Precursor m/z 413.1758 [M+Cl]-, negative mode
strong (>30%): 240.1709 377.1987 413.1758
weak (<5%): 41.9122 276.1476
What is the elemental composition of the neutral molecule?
C19H27FN4O3
Exercise: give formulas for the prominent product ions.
377.1987 C19H26FN4O3-; 240.1709 C12H22N3O2-
What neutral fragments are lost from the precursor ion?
ClH (hydrogen chloride) to 377.1987
Please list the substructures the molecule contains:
amide; urea; benzene ring; piperidine; aryl fluoride
Give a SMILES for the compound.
CC(C)C(=O)NCCNC(=O)C1CCCN(C(=O)Nc2ccccc2F)C1
Instrument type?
Orbitrap ID-X
Which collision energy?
NCE 15
